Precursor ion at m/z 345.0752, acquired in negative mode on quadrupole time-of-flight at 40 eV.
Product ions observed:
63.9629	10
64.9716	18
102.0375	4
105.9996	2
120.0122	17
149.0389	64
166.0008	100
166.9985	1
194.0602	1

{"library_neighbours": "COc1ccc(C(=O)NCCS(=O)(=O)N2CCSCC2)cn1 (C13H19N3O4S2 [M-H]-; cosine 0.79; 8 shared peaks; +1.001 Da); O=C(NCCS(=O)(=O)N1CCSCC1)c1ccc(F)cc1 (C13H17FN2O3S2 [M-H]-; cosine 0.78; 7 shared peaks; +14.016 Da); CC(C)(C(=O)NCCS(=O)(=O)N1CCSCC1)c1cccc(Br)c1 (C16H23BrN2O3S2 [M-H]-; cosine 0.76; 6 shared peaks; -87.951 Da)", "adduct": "[M-H]-", "neutral_mass": "346.0821", "candidate_formulas": "C11H16Cl2N8O (+0.2 ppm), C14H19FN2O3S2 (+1.1 ppm), C7H16F5N4O4P (-1.3 ppm), C12H21F2O5PS (+2.7 ppm), C19H16F2O2S (-4.1 ppm); 108 CHNOPSFCl formulas within 10 ppm", "formula": "C14H19FN2O3S2", "smiles": "Fc1ccc(CC(=O)NCCS(=O)(=O)N2CCSCC2)cc1"}
